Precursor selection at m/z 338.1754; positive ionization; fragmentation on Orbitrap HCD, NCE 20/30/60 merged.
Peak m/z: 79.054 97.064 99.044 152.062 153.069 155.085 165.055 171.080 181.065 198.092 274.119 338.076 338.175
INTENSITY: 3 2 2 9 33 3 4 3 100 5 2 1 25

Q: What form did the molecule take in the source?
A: [M+H]+
Q: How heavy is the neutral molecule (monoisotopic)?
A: 337.1678
Q: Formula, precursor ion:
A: C21H24NO3+
Q: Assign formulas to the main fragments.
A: 198.092 C13H12NO+; 181.065 C13H9O+; 165.055 C9H9O3+; 153.069 C12H9+; 152.062 C12H8+; 79.054 C6H7+
Q: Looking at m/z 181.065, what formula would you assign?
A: C13H9O+
Q: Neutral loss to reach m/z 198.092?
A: C8H12O2
Q: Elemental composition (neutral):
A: C21H23NO3
Q: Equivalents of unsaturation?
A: 11
Q: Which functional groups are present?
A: amide, benzene ring
Q: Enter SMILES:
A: O=C(NC1CCC2OCCOC2C1)c1ccc(-c2ccccc2)cc1
